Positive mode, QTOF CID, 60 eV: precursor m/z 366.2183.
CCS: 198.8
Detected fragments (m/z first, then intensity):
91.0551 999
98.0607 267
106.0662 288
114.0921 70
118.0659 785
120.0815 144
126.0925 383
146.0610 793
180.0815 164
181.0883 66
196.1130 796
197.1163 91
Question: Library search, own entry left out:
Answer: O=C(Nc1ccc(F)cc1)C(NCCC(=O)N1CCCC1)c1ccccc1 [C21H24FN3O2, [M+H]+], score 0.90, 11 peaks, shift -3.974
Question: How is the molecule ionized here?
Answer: [M+H]+
Question: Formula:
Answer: C22H27N3O2
Question: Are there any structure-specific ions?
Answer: 91.0551 = benzyl/tropylium
Question: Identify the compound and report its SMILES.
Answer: c1cc(C)ccc1NC(=O)C(NCCC(=O)N1CCCC1)c1ccccc1
